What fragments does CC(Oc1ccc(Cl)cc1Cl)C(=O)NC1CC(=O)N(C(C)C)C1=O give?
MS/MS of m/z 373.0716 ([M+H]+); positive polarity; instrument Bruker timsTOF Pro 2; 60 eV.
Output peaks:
above 30% of base peak at m/z 125.016, 144.961, 154.018.
5-30% at m/z 89.039, 98.024.
Ion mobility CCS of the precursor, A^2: 185.1
